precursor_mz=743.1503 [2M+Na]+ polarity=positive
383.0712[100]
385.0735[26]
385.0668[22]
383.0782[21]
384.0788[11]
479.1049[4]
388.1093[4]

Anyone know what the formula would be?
C17H17ClN4OS
MS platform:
Bruker timsTOF Pro 2
Collision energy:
20 eV
